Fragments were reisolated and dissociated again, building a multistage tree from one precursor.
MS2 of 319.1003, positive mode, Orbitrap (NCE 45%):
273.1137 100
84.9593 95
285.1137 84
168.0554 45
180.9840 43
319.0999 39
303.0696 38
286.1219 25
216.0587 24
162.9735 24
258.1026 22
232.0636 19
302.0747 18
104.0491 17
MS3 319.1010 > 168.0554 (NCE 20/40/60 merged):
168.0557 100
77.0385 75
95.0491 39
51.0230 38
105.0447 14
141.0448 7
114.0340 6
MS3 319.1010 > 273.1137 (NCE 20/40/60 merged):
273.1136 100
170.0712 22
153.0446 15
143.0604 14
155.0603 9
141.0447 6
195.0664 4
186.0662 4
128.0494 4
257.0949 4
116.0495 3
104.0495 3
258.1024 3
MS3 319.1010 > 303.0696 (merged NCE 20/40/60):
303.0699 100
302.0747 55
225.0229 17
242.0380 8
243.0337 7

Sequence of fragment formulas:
C18H15N4S+ -(CH2S)-> C17H13N4+
C18H15N4S+ -(CH4)-> C17H11N4S+
Which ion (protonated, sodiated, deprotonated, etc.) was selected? [M+H]+. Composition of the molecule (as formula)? C18H14N4S. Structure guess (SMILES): CSc1nc(-c2ccccc2)nc(Nc2ccccc2)c1C#N.
